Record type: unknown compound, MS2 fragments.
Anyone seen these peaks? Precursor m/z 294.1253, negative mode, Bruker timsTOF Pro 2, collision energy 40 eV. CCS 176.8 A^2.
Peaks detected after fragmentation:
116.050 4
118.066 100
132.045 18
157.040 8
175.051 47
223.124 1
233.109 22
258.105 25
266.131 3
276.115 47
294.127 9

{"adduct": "[M-H]-", "formula": "C17H17N3O2", "smiles": "Cc1ccc(C(N)=O)cc1NC(=O)c1ccnc(C2CC2)c1"}
